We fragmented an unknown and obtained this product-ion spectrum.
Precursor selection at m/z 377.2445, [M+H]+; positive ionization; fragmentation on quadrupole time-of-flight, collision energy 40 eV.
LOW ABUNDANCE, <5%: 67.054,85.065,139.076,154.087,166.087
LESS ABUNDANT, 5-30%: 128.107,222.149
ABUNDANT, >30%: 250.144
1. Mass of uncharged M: 376.2362
2. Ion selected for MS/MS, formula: C21H33N2O4+
3. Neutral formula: C21H32N2O4
4. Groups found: amide; morpholine
5. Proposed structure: O=C(C1CCC(C(=O)N2CCOC3CCCC32)C1)N1CCOC2CCCC21
